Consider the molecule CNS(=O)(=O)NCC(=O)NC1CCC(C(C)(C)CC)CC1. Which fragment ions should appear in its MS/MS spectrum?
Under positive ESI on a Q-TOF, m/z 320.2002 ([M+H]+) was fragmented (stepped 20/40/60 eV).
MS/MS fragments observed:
75.056	23	C2H7N2O+
83.086	46	C6H11+
97.102	143	C7H13+
109.008	56
137.002	139
170.191	43	C11H24N+
227.213	999	C13H27N2O+
289.158	698	C13H25N2O3S+
